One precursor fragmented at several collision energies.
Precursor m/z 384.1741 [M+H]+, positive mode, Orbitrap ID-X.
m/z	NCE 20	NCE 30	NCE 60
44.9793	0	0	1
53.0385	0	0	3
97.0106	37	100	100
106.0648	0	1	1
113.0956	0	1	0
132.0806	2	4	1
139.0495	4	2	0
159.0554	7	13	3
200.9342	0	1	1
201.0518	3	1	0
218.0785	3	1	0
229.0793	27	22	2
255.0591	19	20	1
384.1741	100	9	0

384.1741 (C21H26N3O2S+) dominates at low energy and 97.0106 (C5H5S+) at high energy.
{"fragments": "255.0591 C14H11N2OS+, 229.0793 C13H13N2S+, 159.0554 C9H7N2O+, 97.0106 C5H5S+", "formula": "C21H25N3O2S", "smiles": "Cc1nc2cc(C(=O)NC(C)C3CCCCO3)ccc2n1Cc1ccsc1"}
